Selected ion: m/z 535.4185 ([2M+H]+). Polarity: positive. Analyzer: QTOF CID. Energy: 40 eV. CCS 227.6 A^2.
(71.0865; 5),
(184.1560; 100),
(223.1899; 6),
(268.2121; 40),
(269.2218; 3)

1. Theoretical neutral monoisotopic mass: 267.2059
2. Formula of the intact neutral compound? C13H25N5O
3. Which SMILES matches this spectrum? C(C)(C)(C)CN(CCc1nn[nH]n1)C(=O)CC(C)C
4. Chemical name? N-(2,2-dimethylpropyl)-3-methyl-N-[2-(2H-1,2,3,4-tetrazol-5-yl)ethyl]butanamide
